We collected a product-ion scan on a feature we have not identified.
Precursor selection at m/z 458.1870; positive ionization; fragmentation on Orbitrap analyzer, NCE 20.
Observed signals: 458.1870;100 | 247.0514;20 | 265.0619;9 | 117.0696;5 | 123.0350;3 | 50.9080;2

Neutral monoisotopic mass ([M+H]+): 458.1870 - 1.0073 = 457.1797 Da
Even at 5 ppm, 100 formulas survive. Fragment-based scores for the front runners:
C19H28FN5O5S +0.4 ppm, 94%
C20H32N3O5PS -0.7 ppm, 94%
C17H30F3N5O2S2 +0.9 ppm, 94%
C27H24FN3O3 -1.0 ppm, 94%
Equal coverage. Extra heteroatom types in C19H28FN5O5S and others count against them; C27H24FN3O3 stands (-1.0 ppm, RDBE 17).
Product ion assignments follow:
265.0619 C15H9N2O3+, loss of C12H16FN
247.0514 C12H8FN2O3+, loss of C15H17N
117.0696 C9H9+, loss of C18H16FN3O3
Interpreted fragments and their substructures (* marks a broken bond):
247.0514 *C(=O)c1nn(-c2ccc(F)cc2)c(=O)cc1OC
In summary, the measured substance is COc1cc(=O)n(-c2ccc(F)cc2)nc1C(=O)NCCC(c1ccccc1)c1ccccc1, of composition C27H24FN3O3.
